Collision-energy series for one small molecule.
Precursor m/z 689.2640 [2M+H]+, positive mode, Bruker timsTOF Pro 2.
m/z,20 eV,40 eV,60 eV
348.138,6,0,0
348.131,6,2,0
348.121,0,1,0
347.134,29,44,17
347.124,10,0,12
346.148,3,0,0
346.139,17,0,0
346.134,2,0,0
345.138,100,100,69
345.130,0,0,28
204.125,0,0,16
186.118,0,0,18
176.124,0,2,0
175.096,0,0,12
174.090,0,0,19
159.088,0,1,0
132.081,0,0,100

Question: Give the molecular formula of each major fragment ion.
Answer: 174.090 C11H12NO+; 132.081 C9H10N+
Question: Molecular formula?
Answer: C19H21ClN2O2
Question: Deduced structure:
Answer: Cc1cc(OC(C)C(=O)Nc2cccc3c2CNCC3)ccc1Cl
